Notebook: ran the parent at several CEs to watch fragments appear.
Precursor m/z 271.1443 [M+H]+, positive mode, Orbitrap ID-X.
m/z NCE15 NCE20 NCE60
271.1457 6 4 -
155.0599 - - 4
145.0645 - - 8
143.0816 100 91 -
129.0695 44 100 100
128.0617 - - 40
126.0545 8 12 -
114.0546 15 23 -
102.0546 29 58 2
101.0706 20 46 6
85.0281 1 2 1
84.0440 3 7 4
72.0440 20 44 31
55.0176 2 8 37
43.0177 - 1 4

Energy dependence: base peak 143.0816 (C6H11N2O2+) at low CE -> 129.0695 (C10H9+) at high CE.
Major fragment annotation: 143.0816 C6H11N2O2+; 129.0695 C10H9+; 128.0617 C10H8+; 126.0545 C6H8NO2+; 114.0546 C5H8NO2+; 101.0706 C4H9N2O+; 72.0440 C3H6NO+; 55.0176 C3H3O+
Assigned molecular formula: C16H18N2O2
Report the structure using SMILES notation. c1cccc2c1C1CCC2N1C(=O)C1CN(C(C)=O)C1
